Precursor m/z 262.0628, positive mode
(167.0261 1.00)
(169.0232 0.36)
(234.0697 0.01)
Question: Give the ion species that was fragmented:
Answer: [M+H-NH3]+
Question: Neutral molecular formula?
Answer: C14H15ClN2O2
Question: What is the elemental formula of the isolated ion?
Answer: C14H13ClNO2+
Question: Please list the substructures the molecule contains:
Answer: amide; benzene ring; aryl chloride; alkyne
Question: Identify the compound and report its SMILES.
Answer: c1(C)cc(Cl)c(C(=O)NC(CC#C)C(N)=O)cc1C
Question: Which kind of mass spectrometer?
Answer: Bruker timsTOF Pro 2
Question: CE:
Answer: 20 eV
Question: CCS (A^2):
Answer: 154.9
